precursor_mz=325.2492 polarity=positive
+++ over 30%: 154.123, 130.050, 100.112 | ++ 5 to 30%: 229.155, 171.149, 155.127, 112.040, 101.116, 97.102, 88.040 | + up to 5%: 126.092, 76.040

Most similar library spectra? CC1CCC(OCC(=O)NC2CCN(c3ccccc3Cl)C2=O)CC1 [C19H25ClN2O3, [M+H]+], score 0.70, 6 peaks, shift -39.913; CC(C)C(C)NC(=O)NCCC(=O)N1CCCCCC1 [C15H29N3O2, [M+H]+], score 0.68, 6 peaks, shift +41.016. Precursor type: [M+H]+. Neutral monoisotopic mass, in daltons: 324.2413. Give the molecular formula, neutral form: C18H32N2O3. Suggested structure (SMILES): CC1CCCC(OCC(=O)NCCC(=O)N2CCCCCC2)C1. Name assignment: N-[3-(azepan-1-yl)-3-oxopropyl]-2-[(3-methylcyclohexyl)oxy]acetamide. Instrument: Bruker timsTOF Pro 2. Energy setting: 40 eV. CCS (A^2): 190.6.
